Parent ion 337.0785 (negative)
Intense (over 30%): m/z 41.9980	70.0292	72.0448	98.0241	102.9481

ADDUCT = [M-H]-
FORMULA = C16H19ClN2O2S
SMILES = CC(O)(CNC(=O)NCc1ccc(Cl)cc1)Cc1ccsc1
INSTRUMENT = Orbitrap ID-X
COLLISION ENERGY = 60% (normalized)
